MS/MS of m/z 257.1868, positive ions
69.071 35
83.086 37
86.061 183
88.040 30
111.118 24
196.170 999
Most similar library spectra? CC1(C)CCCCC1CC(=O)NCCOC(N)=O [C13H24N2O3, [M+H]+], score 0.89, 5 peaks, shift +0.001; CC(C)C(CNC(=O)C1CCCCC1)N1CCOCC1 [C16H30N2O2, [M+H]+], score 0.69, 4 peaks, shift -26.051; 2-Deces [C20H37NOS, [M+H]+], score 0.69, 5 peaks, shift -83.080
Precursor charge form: [M+H]+
Molecular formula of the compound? C13H24N2O3
Ion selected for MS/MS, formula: C13H25N2O3+
Does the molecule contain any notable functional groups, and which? amide; carbamate
2D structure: CC1(C)CCC(CC(=O)NCCOC(N)=O)CC1
Instrument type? Bruker timsTOF Pro 2
Energy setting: 40 eV
CCS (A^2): 164.3
